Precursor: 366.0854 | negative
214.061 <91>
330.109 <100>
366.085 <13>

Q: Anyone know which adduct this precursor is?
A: [M+Cl]-
Q: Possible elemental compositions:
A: C13H21ClF3NO3 (-0.6 ppm), C16H17N3O5 (-2.5 ppm), C15H23FNO2PS (-3.4 ppm), C9H23ClN5O4P (-4.9 ppm); 24 CHNOPSFCl formulas within 5 ppm
Q: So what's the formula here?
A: C16H17N3O5
Q: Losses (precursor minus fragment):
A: ClH (hydrogen chloride) to 330.109
Q: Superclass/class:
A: Pyrimidine 2-deoxyribonucleosides
Q: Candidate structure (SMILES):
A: c1cccc(C(=O)Nc2ccn(C3CC(O)C(CO)O3)c(=O)n2)c1
Q: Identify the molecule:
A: N4-Benzoyl-2'-deoxycytidine
Q: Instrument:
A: Orbitrap ID-X
Q: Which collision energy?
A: NCE 15
